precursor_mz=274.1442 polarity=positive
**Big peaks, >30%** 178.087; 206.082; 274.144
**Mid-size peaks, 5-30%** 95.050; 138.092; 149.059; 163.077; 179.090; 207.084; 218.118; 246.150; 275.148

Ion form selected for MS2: [M+H-H2O]+
Which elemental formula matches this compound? C16H21NO4
What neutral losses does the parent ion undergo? CO (carbon monoxide) to 246.150
Give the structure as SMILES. COc1ccc2c(c1)OCCN(C(=O)C(C)(O)C1CC1)C2
Instrument: Bruker timsTOF Pro 2
Which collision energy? 20 eV
CCS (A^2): 161.3
